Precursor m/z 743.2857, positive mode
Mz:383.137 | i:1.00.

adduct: [2M+Na]+
formula: C22H20N2O3
instrument: Bruker timsTOF Pro 2
collision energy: 20 eV
ccs: 261.9
